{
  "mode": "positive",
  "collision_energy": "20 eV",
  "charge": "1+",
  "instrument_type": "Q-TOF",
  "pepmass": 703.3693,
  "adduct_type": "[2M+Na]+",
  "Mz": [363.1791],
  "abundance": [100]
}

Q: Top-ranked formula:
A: C19H24N4O2
Q: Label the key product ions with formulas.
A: 363.1791 C19H24N4NaO2+
